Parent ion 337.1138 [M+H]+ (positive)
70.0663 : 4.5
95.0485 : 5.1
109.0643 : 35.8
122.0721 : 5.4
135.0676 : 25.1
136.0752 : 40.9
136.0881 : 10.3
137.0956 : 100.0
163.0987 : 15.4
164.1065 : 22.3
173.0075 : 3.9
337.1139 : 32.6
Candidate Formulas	C10H21FO11 (-0.8 ppm), C15H17FN4O2S (+2.7 ppm), C18H19F2O2P (-7.6 ppm), C14H22Cl2F4 (+9.1 ppm); 84 CHNOPSFCl formulas within 10 ppm
Formula	C15H17FN4O2S
Precursor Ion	C15H18FN4O2S+
Diagnostic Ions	70.0663 = pyrrolinium (proline/pyrrolidine immonium)
Smiles	Cc1cccc(F)c1S(=O)(=O)Nc1cncc(N2CCCC2)n1
Instrument	Bruker timsTOF Pro 2
Collision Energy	40 eV
Ccs	180.6
